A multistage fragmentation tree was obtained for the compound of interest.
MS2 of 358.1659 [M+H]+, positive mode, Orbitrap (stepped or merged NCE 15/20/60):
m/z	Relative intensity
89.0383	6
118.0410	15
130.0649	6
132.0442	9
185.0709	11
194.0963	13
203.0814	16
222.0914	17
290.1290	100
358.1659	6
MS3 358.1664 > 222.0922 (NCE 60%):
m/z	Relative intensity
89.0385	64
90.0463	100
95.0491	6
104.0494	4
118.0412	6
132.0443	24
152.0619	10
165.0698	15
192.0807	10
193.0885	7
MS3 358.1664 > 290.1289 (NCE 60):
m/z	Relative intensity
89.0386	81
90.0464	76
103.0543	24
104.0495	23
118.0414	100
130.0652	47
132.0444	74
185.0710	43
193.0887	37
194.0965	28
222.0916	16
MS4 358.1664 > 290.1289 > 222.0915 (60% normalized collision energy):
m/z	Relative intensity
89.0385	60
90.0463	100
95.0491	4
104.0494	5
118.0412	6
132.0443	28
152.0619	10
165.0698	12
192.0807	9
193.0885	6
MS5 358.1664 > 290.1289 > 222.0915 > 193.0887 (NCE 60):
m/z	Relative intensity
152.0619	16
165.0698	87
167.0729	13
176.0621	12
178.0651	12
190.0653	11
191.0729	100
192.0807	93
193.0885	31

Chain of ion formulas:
C21H20N5O+ -(C6H8N4)-> C15H12NO+
C21H20N5O+ -(C3H4N2)-> C18H16N3O+ -(C3H4N2)-> C15H12NO+ -(CHO)-> C14H11N+
Which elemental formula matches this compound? C21H19N5O. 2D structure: O=C(Nc1ccc(Cn2ccnc2)cc1)c1cccc(Cn2ccnc2)c1.
